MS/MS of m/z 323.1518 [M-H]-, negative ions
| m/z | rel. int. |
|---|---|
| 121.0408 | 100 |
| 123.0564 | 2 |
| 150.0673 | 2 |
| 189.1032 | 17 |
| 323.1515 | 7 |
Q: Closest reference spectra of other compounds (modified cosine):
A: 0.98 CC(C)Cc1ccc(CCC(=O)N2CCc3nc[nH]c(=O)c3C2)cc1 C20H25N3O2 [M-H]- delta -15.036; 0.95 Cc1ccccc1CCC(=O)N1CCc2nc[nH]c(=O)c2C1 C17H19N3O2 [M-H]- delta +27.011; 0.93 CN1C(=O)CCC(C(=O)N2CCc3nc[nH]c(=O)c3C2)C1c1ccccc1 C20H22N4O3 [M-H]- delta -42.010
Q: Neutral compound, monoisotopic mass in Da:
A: 324.1586
Q: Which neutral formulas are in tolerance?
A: C18H20N4O2 (+1.4 ppm), C18H28OS2 (+2.8 ppm), C14H28O6S (-4.9 ppm), C14H26ClFN2O3 (-7.8 ppm); 35 CHNOPSFCl formulas within 10 ppm
Q: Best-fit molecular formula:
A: C18H20N4O2
Q: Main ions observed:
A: 189.1032 C11H13N2O-, 121.0408 C6H5N2O-
Q: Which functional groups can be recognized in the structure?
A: amide, aniline nitrogen, benzene ring, pyrimidine
Q: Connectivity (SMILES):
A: CN1CC(C(=O)N2CCc3nc[nH]c(=O)c3C2)Cc2ccccc21
Q: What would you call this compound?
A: 6-(1-methyl-1,2,3,4-tetrahydroquinoline-3-carbonyl)-3H,4H,5H,6H,7H,8H-pyrido[4,3-d]pyrimidin-4-one
Q: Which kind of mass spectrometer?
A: Bruker timsTOF Pro 2
Q: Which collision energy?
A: 40 eV
Q: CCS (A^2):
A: 178.3
